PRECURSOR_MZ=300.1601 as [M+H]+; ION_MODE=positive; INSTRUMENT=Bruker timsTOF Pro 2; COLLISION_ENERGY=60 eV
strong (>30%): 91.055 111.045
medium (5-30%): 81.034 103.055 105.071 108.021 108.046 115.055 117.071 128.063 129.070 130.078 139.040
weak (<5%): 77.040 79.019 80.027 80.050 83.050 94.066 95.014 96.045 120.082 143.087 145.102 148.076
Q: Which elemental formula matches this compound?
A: C18H21NO3
Q: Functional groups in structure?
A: amide, methoxy, benzene ring, pyrrolidine, furan
Q: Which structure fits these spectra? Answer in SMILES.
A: COCc1ccc(C(=O)N2CCC(Cc3ccccc3)C2)o1
Q: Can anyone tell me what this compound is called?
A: 3-benzyl-1-[5-(methoxymethyl)furan-2-carbonyl]pyrrolidine
